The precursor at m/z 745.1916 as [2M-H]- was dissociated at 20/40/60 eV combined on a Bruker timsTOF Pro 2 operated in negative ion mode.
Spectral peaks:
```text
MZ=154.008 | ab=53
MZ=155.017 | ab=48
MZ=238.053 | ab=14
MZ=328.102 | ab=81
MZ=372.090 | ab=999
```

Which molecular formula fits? C19H19NO5S
Proposed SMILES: O=C(O)c1cccc(CS(=O)(=O)N2CCC3(C2)OCc2ccccc23)c1
